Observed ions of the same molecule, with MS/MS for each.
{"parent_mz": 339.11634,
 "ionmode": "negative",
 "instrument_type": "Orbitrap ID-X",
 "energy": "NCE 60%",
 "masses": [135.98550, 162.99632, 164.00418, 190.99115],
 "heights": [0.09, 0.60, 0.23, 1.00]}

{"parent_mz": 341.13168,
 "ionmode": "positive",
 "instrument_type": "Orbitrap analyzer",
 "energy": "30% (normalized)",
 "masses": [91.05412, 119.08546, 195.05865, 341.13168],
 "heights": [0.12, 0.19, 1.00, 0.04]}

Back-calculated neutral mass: 340.1236 from 339.11634 as [M-H]-, 340.1244 from 341.13168 as [M+H]+.
What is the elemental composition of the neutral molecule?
C19H20N2O2S
Major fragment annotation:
from the [M+H]+ precursor, 195.05865 C9H11N2OS+; 119.08546 C9H11+; 91.05412 C7H7+
Structure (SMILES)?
CCOc1ccc2nc(NC(=O)C(CC)c3ccccc3)sc2c1
